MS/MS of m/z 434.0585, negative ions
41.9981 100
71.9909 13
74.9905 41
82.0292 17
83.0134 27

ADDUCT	[M-H]-
FORMULA	C19H18ClN3O5S
FRAGMENTS	83.0134 C4H3O2-, 82.0292 C4H4NO-, 71.9909 C2H2NS-, 41.9981 CNO-
DIAGNOSTIC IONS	41.9981 = cyanate
CLASS	Organic acids and derivatives > Carboxylic acids and derivatives > Amino acids, peptides, and analogues
GROUPS	carboxylic acid; amide; lactam; thioether; benzene ring; aryl chloride
SMILES	O=C(NC1C(=O)N2C1SC(C)(C)C2C(=O)O)c1c(-c2ccccc2Cl)noc1C
NAME	cloxacillin
INSTRUMENT	Orbitrap ID-X
COLLISION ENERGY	NCE 60%
